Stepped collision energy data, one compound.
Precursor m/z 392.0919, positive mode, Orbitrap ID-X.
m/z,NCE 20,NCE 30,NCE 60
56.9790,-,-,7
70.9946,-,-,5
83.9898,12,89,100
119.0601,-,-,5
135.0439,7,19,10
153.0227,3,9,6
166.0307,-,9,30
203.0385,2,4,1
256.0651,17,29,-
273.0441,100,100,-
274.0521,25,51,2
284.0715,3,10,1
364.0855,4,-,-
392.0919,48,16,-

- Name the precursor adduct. [M+H]+
- Determine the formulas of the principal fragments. 284.0715 C12H10N7S+; 273.0441 C12H9N4O2S+; 166.0307 C6H6N4S+; 135.0439 C8H7O2+
- MolecularFormula: C18H13N7O2S
- Annotated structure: c1ccc2c(c1)OCC(c1nn3c(Cn4nnc5ccccc54)nnc3s1)O2
